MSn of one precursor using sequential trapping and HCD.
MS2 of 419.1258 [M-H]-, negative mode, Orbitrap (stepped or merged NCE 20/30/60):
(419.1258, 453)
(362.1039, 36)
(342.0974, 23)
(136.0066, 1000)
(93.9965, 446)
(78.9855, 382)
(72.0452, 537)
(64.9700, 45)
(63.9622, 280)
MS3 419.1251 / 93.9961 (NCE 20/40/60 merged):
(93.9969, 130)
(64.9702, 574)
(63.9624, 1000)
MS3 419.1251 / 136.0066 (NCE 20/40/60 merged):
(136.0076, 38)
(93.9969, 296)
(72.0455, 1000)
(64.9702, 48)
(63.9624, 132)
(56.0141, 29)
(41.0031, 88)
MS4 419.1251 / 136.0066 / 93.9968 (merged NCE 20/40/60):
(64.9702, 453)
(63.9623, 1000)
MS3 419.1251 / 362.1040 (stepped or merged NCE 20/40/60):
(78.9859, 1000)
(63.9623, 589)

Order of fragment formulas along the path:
C18H22F3N2O4S-, minus C17H18F3NO2 gives CH4NO2S-
C18H22F3N2O4S-, minus C15H16F3NO gives C3H6NO3S-, minus C2H2O gives CH4NO2S-
C18H22F3N2O4S-, minus C2H3NO gives C16H19F3NO3S-
Formula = C18H23F3N2O4S
Smiles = CNC(=O)CS(=O)(=O)C1CCN(C(=O)CCc2ccc(C(F)(F)F)cc2)CC1
